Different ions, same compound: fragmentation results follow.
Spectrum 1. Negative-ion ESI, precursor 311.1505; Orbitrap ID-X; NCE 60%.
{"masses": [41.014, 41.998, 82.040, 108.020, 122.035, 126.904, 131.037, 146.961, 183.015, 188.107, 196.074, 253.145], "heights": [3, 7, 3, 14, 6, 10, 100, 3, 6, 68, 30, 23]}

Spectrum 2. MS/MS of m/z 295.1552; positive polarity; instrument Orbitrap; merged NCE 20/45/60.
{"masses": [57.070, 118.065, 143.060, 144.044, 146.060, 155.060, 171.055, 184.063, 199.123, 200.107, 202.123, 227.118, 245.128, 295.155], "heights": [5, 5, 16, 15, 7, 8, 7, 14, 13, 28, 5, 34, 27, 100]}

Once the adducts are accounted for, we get 312.1578 from 311.1505 as [M-H]-; 312.1585 from 295.1552 as [M+H-H2O]+.
Q: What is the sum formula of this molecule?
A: C17H20N4O2
Q: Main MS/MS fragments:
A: from the [M+H-H2O]+ precursor, 227.118 C14H15N2O+; 200.107 C13H14NO+; 184.063 C11H8N2O+; 144.044 C9H6NO+; 143.060 C9H7N2+
Q: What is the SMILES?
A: CC(C)Cn1ccc2c(OCC(=O)Nc3ccn[nH]3)cccc21
